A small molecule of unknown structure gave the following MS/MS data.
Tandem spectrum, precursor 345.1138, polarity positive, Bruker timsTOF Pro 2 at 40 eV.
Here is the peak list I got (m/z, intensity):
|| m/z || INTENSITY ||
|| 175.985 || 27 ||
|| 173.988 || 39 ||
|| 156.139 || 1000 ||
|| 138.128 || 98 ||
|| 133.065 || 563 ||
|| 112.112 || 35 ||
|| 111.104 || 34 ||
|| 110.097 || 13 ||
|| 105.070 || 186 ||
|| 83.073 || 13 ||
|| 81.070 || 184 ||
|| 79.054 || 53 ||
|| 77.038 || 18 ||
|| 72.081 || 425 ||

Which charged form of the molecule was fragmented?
[M+H]+
Mass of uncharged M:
344.1058
Which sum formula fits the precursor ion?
C16H23Cl2N2O2+
Peak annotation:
156.139 C9H18NO+; 138.128 C9H16N+; 81.070 C6H9+; 79.054 C6H7+; 72.081 C4H10N+
m/z 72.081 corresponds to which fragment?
C4H10N+
Going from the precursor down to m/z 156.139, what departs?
C7H5Cl2NO
Which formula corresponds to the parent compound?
C16H22Cl2N2O2
Number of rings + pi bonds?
6
Which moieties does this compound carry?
amide, alcohol, tertiary amine, benzene ring, aryl chloride
Which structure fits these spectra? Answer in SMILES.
CC(C(=O)Nc1cc(Cl)ccc1Cl)N(C)CC1CCCC1O
